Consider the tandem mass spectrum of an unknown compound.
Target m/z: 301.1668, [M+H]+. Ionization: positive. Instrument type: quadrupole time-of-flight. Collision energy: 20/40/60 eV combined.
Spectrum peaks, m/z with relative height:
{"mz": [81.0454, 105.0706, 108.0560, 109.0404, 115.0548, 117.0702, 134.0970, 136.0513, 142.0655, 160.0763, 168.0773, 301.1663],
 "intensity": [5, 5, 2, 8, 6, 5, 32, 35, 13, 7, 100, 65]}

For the [M+H]+ case the neutral comes to 301.1668 - 1.0073 = 300.1595 Da.
Mass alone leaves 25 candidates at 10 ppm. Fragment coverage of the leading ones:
C13H21FN4O3 -0.8 ppm, 88%
C16H20N4O2 +3.0 ppm, 100%
C11H21ClN8 +5.8 ppm, 91%
C9H17FN10O +8.1 ppm, 100%
C13H24N4O2S -8.2 ppm, 88%
Equal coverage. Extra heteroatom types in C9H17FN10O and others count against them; C16H20N4O2 stands (+3.0 ppm, RDBE 9).
Subformula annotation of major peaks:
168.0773 C7H10N3O2+, loss of C9H11N
142.0655 C10H8N+, loss of C6H13N3O2
136.0513 C6H6N3O+, loss of C10H15NO
134.0970 C9H12N+, loss of C7H9N3O2
109.0404 C5H5N2O+, loss of C11H16N2O
The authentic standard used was N-[1-(2-methoxyethyl)-1H-pyrazol-4-yl]-1,2,3,4-tetrahydroisoquinoline-2-carboxamide, C16H20N4O2, SMILES COCCn1cc(NC(=O)N2CCc3ccccc3C2)cn1.
